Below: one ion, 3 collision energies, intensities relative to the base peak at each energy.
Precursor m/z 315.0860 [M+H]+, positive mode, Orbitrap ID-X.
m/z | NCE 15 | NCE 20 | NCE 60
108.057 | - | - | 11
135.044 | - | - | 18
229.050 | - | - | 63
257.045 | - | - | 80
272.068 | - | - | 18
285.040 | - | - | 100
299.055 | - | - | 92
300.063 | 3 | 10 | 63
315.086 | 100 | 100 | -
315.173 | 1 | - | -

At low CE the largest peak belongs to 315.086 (C17H15O6+); by high CE, 285.040 (C15H9O6+) is largest.
{"fragments": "300.063 C16H12O6+, 299.055 C16H11O6+, 285.040 C15H9O6+, 272.068 C15H12O5+, 257.045 C14H9O5+, 135.044 C8H7O2+, 108.057 C7H8O+", "formula": "C17H14O6", "np_class": "Shikimates and Phenylpropanoids; Flavonoids; Flavonols", "smiles": "COc1ccc(-c2oc3cc(O)cc(O)c3c(=O)c2OC)cc1", "name": "Ermanin"}
